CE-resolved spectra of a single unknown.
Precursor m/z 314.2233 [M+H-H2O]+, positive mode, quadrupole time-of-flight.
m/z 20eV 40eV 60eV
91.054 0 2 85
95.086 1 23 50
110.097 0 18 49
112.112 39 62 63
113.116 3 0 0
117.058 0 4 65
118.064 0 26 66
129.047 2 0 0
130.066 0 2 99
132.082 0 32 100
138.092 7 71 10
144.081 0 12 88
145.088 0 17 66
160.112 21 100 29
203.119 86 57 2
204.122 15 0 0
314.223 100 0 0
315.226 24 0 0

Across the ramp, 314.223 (C19H28N3O+) is the base peak at the low end and 132.082 (C9H10N+) at the high end.
Question: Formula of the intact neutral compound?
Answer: C19H29N3O2
Question: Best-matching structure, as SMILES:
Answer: CN1CCC(CNC(=O)N2CCCC2C(C)(C)O)c2ccccc21
